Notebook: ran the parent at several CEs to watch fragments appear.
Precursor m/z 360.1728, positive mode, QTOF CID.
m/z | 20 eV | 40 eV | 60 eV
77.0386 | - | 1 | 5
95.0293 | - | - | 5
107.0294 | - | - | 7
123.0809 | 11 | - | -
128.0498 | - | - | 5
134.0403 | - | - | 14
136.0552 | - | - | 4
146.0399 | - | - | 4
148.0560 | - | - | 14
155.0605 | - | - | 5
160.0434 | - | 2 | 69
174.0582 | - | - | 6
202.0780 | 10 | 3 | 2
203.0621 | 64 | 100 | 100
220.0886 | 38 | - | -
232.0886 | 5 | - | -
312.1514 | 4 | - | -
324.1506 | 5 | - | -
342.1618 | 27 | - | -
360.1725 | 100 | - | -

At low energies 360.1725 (C19H23FN3O3+) dominates the spectrum; 203.0621 (C11H8FN2O+) does so at high energies.
ADDUCT	[M+H]+
FRAGMENTS	342.1618 C19H21FN3O2+; 220.0886 C11H11FN3O+; 203.0621 C11H8FN2O+; 160.0434 C9H5FN2+; 123.0809 C8H11O+
FORMULA	C19H22FN3O3
SMILES	c1cc(F)cc(-n2nc(C(=O)NC3CC(O)C34CCOCC4)cc2C)c1
